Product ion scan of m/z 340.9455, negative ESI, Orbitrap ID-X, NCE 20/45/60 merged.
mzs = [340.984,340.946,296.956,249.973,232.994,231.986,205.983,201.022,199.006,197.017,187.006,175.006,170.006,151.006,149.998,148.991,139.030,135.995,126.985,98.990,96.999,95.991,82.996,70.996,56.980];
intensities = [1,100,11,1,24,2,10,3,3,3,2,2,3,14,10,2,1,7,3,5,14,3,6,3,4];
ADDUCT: [M-H]-
FORMULA: C12H7ClN2O4S2
SMILES: N#Cc1cc(NS(=O)(=O)c2ccc(C(=O)O)s2)ccc1Cl
